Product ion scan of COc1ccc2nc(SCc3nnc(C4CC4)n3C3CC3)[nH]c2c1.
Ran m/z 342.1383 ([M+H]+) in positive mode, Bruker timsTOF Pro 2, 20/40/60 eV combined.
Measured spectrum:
342.138	77
309.159	10
194.075	3
162.103	100
161.095	3
160.088	5
149.072	3
147.080	3
134.072	11
121.076	3
94.065	6
93.045	6
Collision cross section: 184.9
